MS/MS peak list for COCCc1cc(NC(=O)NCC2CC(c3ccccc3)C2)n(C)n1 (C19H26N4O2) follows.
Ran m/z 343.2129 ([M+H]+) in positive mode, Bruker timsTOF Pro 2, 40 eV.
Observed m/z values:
strong (>30%): 124.087 [C6H10N3+] 150.067 [C7H8N3O+]
medium (5-30%): 182.093 [C8H12N3O2+] 156.113 [C7H14N3O+]
weak (<5%): 109.064 83.061 [C4H7N2+] 80.050 [C5H6N+] 95.061 [C5H7N2+] 107.061 [C6H7N2+] 97.076 [C5H9N2+]
Ion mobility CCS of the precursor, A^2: 184.8
